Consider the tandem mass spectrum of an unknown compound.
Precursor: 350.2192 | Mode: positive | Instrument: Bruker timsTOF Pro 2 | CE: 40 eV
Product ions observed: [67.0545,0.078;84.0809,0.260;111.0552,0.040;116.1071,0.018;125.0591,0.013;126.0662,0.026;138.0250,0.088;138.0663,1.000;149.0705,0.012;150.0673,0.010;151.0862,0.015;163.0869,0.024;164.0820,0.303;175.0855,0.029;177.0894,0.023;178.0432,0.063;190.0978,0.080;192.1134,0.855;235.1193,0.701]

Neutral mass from [M+H]+: 350.2192 - 1.0073 = 349.2119 Da.
Got 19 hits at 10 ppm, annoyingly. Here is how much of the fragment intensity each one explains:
C17H27N5O3 +1.5 ppm, 96%
C15H24FN9 -5.6 ppm, 76%
C17H27F4N3 -6.3 ppm, 73%
C22H27N3O -10.0 ppm, 78%
m/z 235.1193 -> C11H15N4O2+ (from C17H27N5O3); no match within C22H27N3O.
C17H27N5O3 (+1.5 ppm, RDBE 7) gives the best fit to the product ions.
Product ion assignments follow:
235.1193 C11H15N4O2+, loss of C6H13NO
192.1134 C10H14N3O+, loss of C7H14N2O2
190.0978 C10H12N3O+, loss of C7H16N2O2
164.0820 C8H10N3O+, loss of C9H18N2O2
138.0663 C6H8N3O+, loss of C11H20N2O2
111.0552 C5H7N2O+, loss of C12H21N3O2
84.0809 C5H10N+, loss of C12H18N4O3; tetrahydropyridinium (piperidine type)
67.0545 C5H7+, loss of C12H21N5O3
Annotation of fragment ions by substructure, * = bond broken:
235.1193 *C(=O)NC1CCN(c2nccn(C)c2=O)CC1
192.1134 *C1CCN(c2nccn(C)c2=O)CC1
190.0978 *C1CCN(c2nccn(C)c2=O)CC1
111.0552 *c1nccn(C)c1=O
Output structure COC1(CNC(=O)NC2CCN(c3nccn(C)c3=O)CC2)CCC1, formula C17H27N5O3.
